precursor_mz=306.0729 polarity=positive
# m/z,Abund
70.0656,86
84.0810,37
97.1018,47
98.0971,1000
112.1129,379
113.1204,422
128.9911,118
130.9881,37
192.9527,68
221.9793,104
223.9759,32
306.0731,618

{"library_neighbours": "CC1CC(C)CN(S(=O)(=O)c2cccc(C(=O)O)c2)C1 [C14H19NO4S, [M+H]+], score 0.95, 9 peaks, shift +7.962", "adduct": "[M+H]+", "neutral_mass": "305.0653", "formula": "C13H17ClFNO2S", "smiles": "CC1CC(C)CN(S(=O)(=O)c2ccc(F)c(Cl)c2)C1", "instrument": "Bruker timsTOF Pro 2", "collision_energy": "stepped 20/40/60 eV", "ccs": "162.8"}
